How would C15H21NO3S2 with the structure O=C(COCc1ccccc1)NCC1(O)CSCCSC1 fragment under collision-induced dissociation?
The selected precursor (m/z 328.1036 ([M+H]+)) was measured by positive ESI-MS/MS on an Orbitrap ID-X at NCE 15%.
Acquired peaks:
data = [
    (310.0930, 1.00),
    (145.0134, 0.59),
    (91.0537, 0.35),
    (128.0700, 0.22),
    (151.0571, 0.10),
    (104.9822, 0.05),
    (220.0458, 0.05),
    (235.0609, 0.05),
    (250.0861, 0.04),
    (206.0630, 0.04),
    (141.0692, 0.03),
    (70.0648, 0.02)
]
